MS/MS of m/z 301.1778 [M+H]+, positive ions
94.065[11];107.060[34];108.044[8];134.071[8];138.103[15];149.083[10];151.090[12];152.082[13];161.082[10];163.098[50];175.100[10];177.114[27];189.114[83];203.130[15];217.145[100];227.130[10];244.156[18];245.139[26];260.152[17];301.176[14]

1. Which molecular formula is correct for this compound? C15H20N6O
2. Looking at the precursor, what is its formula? C15H21N6O+
3. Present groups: piperidine; pyrimidine
4. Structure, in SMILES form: Cc1noc(C2CCCN(c3cc(NC4CC4)ncn3)C2)n1
5. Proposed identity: N-cyclopropyl-6-[3-(3-methyl-1,2,4-oxadiazol-5-yl)piperidin-1-yl]pyrimidin-4-amine
6. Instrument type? Bruker timsTOF Pro 2
7. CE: 40 eV
8. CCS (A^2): 170.7
